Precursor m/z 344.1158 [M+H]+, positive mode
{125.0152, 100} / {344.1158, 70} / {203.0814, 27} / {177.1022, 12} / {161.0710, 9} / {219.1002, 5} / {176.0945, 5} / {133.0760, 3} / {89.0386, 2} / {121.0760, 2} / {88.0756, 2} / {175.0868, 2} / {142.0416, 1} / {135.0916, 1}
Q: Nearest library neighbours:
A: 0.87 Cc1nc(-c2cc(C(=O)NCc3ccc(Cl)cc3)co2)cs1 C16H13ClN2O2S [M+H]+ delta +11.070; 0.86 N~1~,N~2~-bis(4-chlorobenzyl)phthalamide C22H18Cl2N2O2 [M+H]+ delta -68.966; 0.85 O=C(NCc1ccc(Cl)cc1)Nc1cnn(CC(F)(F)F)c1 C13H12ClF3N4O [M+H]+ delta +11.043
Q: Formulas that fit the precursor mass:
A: C18H18ClN3O2 (-0.7 ppm), C10H22ClN5O4S (+1.2 ppm), C16H14FN5O3 (+1.3 ppm), C15H19ClFN3O3 (-4.0 ppm), C19H13N5O2 (+4.7 ppm); 30 CHNOPSFCl formulas within 5 ppm
Q: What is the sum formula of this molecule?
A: C18H18ClN3O2
Q: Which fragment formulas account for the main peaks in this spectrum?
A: 219.1002 C11H13N3O2+, 203.0814 C11H11N2O2+, 177.1022 C10H13N2O+, 161.0710 C9H9N2O+, 133.0760 C8H9N2+, 125.0152 C7H6Cl+
Q: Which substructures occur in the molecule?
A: lactam; urea; benzene ring; aryl chloride
Q: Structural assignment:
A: CN1C(=O)CCc2cc(NC(=O)NCc3ccc(Cl)cc3)ccc21
Q: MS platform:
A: Orbitrap ID-X
Q: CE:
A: merged NCE 20/30/60
